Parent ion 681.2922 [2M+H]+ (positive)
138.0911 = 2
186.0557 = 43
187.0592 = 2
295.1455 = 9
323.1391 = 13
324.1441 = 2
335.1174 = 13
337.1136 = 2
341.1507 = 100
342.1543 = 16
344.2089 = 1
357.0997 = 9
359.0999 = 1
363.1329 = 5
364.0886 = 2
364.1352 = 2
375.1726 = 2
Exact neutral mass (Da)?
340.1423
Based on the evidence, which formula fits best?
C19H20N2O4
Which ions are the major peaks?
341.1507 C19H21N2O4+, 323.1391 C19H19N2O3+, 295.1455 C18H19N2O2+, 186.0557 C11H8NO2+
Report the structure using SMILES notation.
Cc1c(C(=O)N2CC3CCCC3(C(=O)O)C2)c(O)nc2ccccc12
MS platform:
Bruker timsTOF Pro 2
Collision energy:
20/40/60 eV combined
Collision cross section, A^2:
256.5
